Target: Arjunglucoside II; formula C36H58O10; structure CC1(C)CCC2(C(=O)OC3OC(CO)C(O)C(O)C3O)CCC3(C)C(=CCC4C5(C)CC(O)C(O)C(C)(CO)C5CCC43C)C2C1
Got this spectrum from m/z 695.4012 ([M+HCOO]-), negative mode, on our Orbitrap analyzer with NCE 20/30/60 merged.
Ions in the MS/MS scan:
59.0134; 4 <C2H3O2-> / 101.0240; 3 <C4H5O3-> / 113.0240; 2 <C5H5O3-> / 207.0499; 20 <C7H11O7-> / 409.3105; 4 <C28H41O2-> / 487.3408; 100 <C30H47O5-> / 649.3939; 4 <C36H57O10-> / 695.3972; 6
